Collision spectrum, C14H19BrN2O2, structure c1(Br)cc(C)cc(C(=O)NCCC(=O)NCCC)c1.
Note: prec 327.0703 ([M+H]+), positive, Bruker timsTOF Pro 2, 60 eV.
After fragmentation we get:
196.9602;35 <C8H6BrO+>
168.9652;100 <C7H6Br+>
146.0215;14
114.0921;3 <C6H12NO+>
93.0699;6 <C7H9+>
92.0607;3 <C7H8+>
90.0468;96 <C7H6+>
89.0388;45 <C7H5+>
77.0388;17 <C6H5+>
72.0447;2 <C3H6NO+>
CCS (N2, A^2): 175.8
